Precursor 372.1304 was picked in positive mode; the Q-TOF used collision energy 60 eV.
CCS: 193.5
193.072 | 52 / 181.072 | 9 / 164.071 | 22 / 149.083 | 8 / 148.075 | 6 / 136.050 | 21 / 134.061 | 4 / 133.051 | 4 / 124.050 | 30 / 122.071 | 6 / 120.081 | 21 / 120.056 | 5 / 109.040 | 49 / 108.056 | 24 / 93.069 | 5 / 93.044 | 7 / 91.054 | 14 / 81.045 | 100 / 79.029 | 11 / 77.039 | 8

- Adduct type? [M+H]+
- Which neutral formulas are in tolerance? C17H17N5O5 (+0.4 ppm), C9H18F5N5O5 (+0.8 ppm), C13H21F3N3O4P (+2.5 ppm), C11H19F2N5O7 (-5.7 ppm), C20H19F2N3S (-9.8 ppm); 100 CHNOPSFCl formulas within 10 ppm
- Anyone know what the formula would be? C17H17N5O5
- Top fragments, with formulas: 193.072 C8H9N4O2+; 164.071 C9H10NO2+; 120.081 C8H10N+
- Write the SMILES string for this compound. c1(=O)c2c(ncn2CC(=O)Nc2ccc(C(=O)O)c(C)c2)n(C)c(=O)n1C
